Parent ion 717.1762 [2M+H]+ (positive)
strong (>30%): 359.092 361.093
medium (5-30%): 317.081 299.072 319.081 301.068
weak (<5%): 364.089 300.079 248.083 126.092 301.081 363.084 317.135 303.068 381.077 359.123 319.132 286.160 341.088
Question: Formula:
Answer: C16H20Cl2N2O3
Question: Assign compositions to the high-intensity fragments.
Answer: 359.092 C16H21Cl2N2O3+; 299.072 C14H17Cl2N2O+
Question: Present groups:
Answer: amide, alcohol, benzene ring, piperidine, aryl chloride
Question: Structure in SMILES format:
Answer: CC(=O)N1CCCC(O)(C(=O)NCCc2ccc(Cl)c(Cl)c2)C1
Question: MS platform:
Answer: Bruker timsTOF Pro 2
Question: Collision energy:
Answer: 40 eV
Question: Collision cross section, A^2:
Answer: 249.4
